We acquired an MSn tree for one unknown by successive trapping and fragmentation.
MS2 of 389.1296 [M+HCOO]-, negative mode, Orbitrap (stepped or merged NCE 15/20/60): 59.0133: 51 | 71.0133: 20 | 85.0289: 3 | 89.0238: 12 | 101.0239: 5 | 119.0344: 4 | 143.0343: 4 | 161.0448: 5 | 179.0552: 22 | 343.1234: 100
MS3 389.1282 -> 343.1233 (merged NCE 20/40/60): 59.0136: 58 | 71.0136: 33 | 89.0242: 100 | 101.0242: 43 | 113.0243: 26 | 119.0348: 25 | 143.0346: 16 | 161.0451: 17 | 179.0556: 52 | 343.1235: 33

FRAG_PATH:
C13H25O13- -(CH2O2)-> C12H23O11-
FORMULA	C12H24O11
SMILES	OCC(O)C(O)C(OC1OC(CO)C(O)C(O)C1O)C(O)CO
REPORTED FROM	Helianthus annuus
